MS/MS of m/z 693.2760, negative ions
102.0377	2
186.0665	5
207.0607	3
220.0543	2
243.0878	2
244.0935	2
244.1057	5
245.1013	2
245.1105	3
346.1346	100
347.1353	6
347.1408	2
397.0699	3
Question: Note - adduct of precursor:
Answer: [2M-H]-
Question: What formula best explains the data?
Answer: C16H21N5O2S
Question: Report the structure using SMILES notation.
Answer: CC(C)c1nnc(NC(=O)N(C)Cc2ccc(C(=O)NC)cc2)s1
Question: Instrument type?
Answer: Bruker timsTOF Pro 2
Question: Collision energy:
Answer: 20/40/60 eV combined
Question: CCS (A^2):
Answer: 250.6
